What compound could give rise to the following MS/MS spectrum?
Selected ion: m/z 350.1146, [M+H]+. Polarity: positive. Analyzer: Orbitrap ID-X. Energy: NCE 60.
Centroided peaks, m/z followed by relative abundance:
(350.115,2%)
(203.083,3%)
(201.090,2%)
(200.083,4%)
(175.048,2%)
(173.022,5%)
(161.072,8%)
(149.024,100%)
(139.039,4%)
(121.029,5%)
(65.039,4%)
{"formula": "C19H15N3O4", "smiles": "c1cc(=O)n(C)nc1-c1ccc(NC(=O)c2ccc3c(c2)OCO3)cc1"}
